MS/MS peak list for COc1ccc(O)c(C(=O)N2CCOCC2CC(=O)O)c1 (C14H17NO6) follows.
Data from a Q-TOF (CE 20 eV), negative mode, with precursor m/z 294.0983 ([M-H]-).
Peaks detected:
235.0851;100
250.1088;99
101.0236;78
294.0972;53
192.0662;22
167.0343;15
177.0424;12
210.0768;8
195.0530;6
144.0664;4
279.0744;3
276.0877;3
CCS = 175.3
